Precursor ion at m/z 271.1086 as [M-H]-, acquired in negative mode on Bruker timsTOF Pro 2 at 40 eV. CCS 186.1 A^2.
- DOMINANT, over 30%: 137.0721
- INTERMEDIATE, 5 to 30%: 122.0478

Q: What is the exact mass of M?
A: 272.1161
Q: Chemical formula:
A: C15H16N2O3
Q: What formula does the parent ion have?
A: C15H15N2O3-
Q: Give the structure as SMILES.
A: CCc1ncn(Cc2cccc(C(=O)O)c2)c(=O)c1C
